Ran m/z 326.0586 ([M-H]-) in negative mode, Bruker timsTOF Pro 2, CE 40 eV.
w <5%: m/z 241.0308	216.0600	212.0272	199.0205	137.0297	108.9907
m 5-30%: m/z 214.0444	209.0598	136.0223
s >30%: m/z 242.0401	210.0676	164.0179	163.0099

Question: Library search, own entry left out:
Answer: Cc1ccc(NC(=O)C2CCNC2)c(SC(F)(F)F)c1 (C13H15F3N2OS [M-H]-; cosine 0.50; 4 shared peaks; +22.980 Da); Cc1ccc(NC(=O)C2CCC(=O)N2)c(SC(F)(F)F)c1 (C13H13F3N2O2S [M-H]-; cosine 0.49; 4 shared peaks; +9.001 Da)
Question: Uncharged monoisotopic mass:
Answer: 327.0653
Question: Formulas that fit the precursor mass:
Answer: C14H12F3N3OS (+1.7 ppm), C17H6FN7 (-3.0 ppm), C8H14F5N3O3S (-5.3 ppm), C14H10ClN7O (+7.2 ppm), C19H12ClF2N (+9.9 ppm); 78 CHNOPSFCl formulas within 10 ppm
Question: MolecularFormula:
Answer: C14H12F3N3OS
Question: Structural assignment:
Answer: Cc1cc(Sc2ncccn2)ccc1NC(=O)CC(F)(F)F
Question: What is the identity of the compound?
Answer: 3,3,3-trifluoro-N-[2-methyl-4-(pyrimidin-2-ylsulfanyl)phenyl]propanamide
